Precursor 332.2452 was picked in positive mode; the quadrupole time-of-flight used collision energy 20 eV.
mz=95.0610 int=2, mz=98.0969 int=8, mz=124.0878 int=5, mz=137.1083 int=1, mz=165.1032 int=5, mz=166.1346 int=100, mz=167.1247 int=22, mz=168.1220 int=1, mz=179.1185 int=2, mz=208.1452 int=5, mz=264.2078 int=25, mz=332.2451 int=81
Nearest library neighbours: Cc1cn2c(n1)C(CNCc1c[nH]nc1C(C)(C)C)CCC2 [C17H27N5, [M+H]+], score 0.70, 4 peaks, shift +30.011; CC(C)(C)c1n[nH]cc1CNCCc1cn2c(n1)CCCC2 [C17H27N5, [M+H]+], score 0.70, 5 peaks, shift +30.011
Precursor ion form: [M+H]+
Computed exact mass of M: 331.2372
Molecular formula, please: C18H29N5O
Can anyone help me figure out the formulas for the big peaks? 264.2078 C15H26N3O+; 166.1346 C9H16N3+; 165.1032 C9H13N2O+; 124.0878 C6H10N3+; 98.0969 C6H12N+
Proposed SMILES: CC(C)C(Cn1cccn1)NCC1CCCOC1c1ccnn1C
